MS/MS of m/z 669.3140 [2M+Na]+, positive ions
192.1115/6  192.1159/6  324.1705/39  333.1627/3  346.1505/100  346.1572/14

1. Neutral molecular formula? C19H21N3O2
2. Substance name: N-[1-(3-phenylpropanoyl)pyrrolidin-3-yl]pyridine-2-carboxamide
3. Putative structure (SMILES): C1CC(NC(=O)c2ccccn2)CN1C(=O)CCc1ccccc1
4. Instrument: Bruker timsTOF Pro 2
5. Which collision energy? stepped 20/40/60 eV
6. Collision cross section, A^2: 248.1
